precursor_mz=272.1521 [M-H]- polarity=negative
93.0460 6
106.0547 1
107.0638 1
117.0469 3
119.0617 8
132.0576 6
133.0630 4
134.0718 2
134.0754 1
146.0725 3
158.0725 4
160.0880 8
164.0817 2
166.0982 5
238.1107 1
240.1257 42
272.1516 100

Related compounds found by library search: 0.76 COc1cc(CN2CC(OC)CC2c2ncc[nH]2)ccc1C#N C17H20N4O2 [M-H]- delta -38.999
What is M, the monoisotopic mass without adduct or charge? 273.1590
Elemental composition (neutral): C14H19N5O
What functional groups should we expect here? methoxy; tertiary amine; pyrrolidine; imidazole; pyrimidine
Enter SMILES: COC1CC(c2ncc[nH]2)N(Cc2cnc(C)nc2)C1
Which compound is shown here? 5-{[(4R)-2-(1H-imidazol-2-yl)-4-methoxypyrrolidin-1-yl]methyl}-2-methylpyrimidine
Instrument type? Bruker timsTOF Pro 2
Energy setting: 20 eV
Collision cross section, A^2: 167.3
